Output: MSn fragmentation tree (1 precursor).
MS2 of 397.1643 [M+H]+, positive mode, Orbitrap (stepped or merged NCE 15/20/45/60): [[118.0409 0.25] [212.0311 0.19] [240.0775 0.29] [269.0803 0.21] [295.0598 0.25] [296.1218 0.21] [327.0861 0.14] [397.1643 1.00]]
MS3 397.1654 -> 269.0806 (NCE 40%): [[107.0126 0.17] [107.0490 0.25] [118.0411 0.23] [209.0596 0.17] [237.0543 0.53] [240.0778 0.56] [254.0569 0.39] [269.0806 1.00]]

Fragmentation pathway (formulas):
C23H25O6+ -(C7H12O2)-> C16H13O4+
Q: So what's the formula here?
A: C23H24O6
Q: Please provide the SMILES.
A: CCCCCOC(=O)COc1ccc2c(=O)c(-c3ccccc3OC)coc2c1
